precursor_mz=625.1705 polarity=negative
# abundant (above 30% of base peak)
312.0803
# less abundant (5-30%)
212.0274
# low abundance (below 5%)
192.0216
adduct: [2M-H]-
formula: C15H17ClFNO3
groups: carboxylic acid; amide; benzene ring; aryl fluoride; aryl chloride
smiles: CC(C)(CNC(=O)C1CC1c1c(F)cccc1Cl)C(=O)O
instrument: Bruker timsTOF Pro 2
collision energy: 20/40/60 eV combined
ccs: 231.8
